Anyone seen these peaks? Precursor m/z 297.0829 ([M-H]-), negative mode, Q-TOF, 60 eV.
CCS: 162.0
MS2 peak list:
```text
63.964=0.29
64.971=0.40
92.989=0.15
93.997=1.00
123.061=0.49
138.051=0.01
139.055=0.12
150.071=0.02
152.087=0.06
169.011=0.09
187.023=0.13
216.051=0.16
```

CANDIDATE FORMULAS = C12H15FN4O2S (+0.7 ppm), C7H10F4N8O (-4.0 ppm), C14H16ClFN2O2 (+5.8 ppm), C12H24ClO2PS (-7.2 ppm), C17H15ClN2O (+9.7 ppm); 45 CHNOPSFCl formulas within 10 ppm
FORMULA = C12H15FN4O2S
FRAGMENTS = 216.051 C9H11FNO2S-; 123.061 C8H8F-; 93.997 CH4NO2S-; 64.971 HO2S-; 63.964 O2S-
SMILES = Cc1cc(S(=O)(=O)N(C)Cc2nnc[nH]2)cc(C)c1F
